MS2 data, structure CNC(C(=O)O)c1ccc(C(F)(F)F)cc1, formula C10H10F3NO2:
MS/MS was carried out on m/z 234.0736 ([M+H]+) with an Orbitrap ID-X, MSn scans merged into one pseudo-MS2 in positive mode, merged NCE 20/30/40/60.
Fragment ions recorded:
m/z 42.034/18 "C2H4N+", 51.023/3, 95.049/6, 127.035/27 "C7H5F2+", 175.037/7 "C8H6F3O+", 188.068/100 "C9H9F3N+", 203.031/8 "C9H6F3O2+", 234.074/11 "C10H11F3NO2+".
